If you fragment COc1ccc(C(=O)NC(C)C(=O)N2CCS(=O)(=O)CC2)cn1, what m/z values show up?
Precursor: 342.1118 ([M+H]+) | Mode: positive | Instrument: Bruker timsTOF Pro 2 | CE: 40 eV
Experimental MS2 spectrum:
179.0821 100 C9H11N2O2+
164.0589 12 C8H8N2O2+
147.0560 6 C8H7N2O+
136.0399 60 C7H6NO2+
108.0449 4 C6H6NO+
95.0134 2
Collision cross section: 184.1
